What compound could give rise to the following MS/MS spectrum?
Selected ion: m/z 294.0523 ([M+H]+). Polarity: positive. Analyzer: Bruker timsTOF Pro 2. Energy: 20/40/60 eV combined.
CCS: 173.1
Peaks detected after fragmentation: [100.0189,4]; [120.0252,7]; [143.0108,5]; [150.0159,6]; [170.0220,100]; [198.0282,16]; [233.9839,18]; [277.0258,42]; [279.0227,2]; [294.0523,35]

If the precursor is [M+H]+, then M = 294.0523 - 1.0073 = 293.0450 Da.
Accurate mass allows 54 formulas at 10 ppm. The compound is C10H10F3N3O2S (+1.5 ppm, 6 rings plus double bonds).
Product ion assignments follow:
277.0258 C10H8F3N2O2S+, loss of ammonia (H3N)
233.9839 C8H3F3NO2S+, loss of C2H8N2
170.0220 C8H3F3N+, loss of C2H8N2O2S
143.0108 C7H2F3+, loss of C3H9N3O2S
Substructures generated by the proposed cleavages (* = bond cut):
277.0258 *CCNS(=O)(=O)c1ccc(C#N)c(C(F)(F)F)c1
233.9839 *S(=O)(=O)c1ccc(C#N)c(C(F)(F)F)c1
170.0220 *c1ccc(C#N)c(C(F)(F)F)c1
143.0108 *c1ccc(*)c(C(F)(F)F)c1
Output: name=N-(2-aminoethyl)-4-cyano-3-(trifluoromethyl)benzene-1-sulfonamide; formula=C10H10F3N3O2S; smiles=N#Cc1ccc(S(=O)(=O)NCCN)cc1C(F)(F)F
